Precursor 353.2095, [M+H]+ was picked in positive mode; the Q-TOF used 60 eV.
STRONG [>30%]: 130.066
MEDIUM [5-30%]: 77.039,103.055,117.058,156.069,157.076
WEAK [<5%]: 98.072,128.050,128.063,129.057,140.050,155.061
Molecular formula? C19H24N6O
Please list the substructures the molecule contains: alcohol; tertiary amine; benzene ring; piperidine; pyrazole
Structure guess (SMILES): Cn1cnnc1CC1(O)CCCN(Cc2ccnn2-c2ccccc2)C1
